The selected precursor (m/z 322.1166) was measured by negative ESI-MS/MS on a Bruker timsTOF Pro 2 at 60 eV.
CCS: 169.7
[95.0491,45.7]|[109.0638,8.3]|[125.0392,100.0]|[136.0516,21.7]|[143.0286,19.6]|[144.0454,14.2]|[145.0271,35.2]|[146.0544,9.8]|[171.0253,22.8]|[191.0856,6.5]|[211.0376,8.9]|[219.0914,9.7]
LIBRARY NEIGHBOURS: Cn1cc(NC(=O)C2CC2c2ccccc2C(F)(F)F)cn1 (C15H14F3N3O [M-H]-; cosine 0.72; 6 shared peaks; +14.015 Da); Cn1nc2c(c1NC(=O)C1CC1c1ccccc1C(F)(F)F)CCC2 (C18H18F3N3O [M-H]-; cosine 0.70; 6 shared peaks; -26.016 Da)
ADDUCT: [M-H]-
CANDIDATE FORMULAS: C12H23FN3O2PS (+1.9 ppm), C16H16F3N3O (-2.1 ppm), C11H19F2N5O2S (+3.5 ppm); 41 CHNOPSFCl formulas within 10 ppm
FORMULA: C16H16F3N3O
FRAGMENTS: 171.0253 C11H4FO-; 145.0271 C7H4F3-; 125.0392 C10H5-
RDBE: 9
GROUPS: amide; benzene ring; pyrazole; trifluoromethyl
SMILES: Cc1n[nH]c(C)c1NC(=O)C1CC1c1ccccc1C(F)(F)F
